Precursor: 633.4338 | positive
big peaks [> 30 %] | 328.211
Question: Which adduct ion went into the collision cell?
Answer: [2M+Na]+
Question: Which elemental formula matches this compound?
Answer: C16H27N5O
Question: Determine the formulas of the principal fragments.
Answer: 328.211 C16H27N5NaO+
Question: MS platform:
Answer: Bruker timsTOF Pro 2
Question: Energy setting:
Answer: 40 eV
Question: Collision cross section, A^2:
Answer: 261.4
